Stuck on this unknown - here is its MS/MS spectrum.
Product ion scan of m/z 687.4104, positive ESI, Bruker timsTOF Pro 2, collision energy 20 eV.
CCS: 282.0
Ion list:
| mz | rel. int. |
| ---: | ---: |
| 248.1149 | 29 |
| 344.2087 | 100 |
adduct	[2M+H]+
formula	C18H25N5O2
groups	amide, benzene ring
smiles	CC(OC1CCCCCC1)C(=O)Nc1ccc(Cc2nnn[nH]2)cc1
